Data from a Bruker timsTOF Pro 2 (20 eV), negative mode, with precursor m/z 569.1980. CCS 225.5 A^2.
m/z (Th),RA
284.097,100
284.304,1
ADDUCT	[2M-H]-
FORMULA	C13H19NO4S
FRAGMENTS	284.097 C13H18NO4S-
